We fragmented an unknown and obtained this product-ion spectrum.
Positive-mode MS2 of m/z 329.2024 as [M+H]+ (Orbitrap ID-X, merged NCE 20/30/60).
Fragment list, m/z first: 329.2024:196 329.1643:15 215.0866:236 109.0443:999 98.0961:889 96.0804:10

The [M+H]+ assignment implies a neutral mass of 329.2024 - 1.0073 = 328.1951 Da.
Within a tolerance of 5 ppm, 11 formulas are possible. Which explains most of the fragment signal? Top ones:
C20H25FN2O +0.1 ppm, 100%
C17H26F2N2O2 -3.4 ppm, 89%
C13H22F2N8 +4.8 ppm, 89%
The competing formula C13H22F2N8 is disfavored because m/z 215.0866, explained by C20H25FN2O as C14H12FO+, is not a subformula ion of it.
Selected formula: C20H25FN2O (error +0.1 ppm, RDBE 9).
Consistent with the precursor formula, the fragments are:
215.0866 C14H12FO+, loss of C6H14N2
109.0443 C7H6F+, loss of C13H20N2O; fluorobenzyl
98.0961 C6H12N+, loss of C14H14FNO
In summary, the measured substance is Fc1ccccc1COc1ccccc1CNCC1CCNCC1, of composition C20H25FN2O.
